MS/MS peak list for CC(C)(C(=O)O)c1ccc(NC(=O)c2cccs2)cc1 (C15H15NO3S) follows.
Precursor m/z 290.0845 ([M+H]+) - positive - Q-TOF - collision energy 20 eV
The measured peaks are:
• 244.079:999
• 290.085:884
• 204.049:325
• 110.990:131
• 135.081:74
